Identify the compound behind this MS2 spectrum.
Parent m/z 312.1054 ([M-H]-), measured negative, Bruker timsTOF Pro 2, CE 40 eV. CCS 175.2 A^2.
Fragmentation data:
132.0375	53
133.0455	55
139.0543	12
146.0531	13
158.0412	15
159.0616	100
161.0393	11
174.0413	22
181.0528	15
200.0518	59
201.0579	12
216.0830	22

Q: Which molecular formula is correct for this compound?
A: C15H17F2NO4
Q: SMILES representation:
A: COCCN(CC(=O)O)C(=O)C1CC1c1c(F)cccc1F
